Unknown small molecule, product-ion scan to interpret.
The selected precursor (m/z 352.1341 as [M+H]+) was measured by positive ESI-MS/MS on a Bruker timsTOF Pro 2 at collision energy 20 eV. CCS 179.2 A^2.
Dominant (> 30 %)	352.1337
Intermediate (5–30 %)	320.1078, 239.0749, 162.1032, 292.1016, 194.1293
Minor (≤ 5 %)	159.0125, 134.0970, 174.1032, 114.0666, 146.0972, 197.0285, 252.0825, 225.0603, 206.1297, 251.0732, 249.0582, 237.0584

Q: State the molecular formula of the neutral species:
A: C16H19ClFN5O
Q: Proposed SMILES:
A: COCc1n[nH]c(C2CN(c3ncc(Cl)cc3F)CC2C2CC2)n1
